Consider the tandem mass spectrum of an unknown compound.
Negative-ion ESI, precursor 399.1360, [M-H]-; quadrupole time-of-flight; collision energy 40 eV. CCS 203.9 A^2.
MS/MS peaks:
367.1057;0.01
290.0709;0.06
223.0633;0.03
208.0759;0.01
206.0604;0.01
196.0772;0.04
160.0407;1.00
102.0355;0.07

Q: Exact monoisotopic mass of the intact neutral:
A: 400.1423
Q: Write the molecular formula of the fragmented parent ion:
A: C24H19N2O4-
Q: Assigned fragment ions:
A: 290.0709 C17H10N2O3-; 160.0407 C9H6NO2-; 102.0355 C7H4N-
Q: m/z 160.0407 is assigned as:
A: C9H6NO2-
Q: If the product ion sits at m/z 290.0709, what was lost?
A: C7H9O
Q: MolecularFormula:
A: C24H20N2O4
Q: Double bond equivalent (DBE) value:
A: 16
Q: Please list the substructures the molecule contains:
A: amide, imide, methoxy, benzene ring
Q: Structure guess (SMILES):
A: COc1ccccc1C(NC(=O)c1ccc2c(c1)C(=O)N(C)C2=O)c1ccccc1
